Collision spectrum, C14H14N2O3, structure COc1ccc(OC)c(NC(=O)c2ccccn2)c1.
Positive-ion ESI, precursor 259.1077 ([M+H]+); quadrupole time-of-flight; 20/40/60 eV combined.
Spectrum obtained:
77.0391 2 C6H5+
78.0342 36 C5H4N+
79.0191 2
92.0498 2 C6H6N+
93.0577 5 C6H7N+
106.0294 9 C6H4NO+
107.0134 3
138.0556 3 C7H8NO2+
169.0769 3 C11H9N2+
198.0807 3 C12H10N2O+
211.0512 7 C12H7N2O2+
213.1031 3 C13H13N2O+
226.0748 15 C13H10N2O2+
241.0987 100 C14H13N2O2+
259.1089 13 C14H15N2O3+
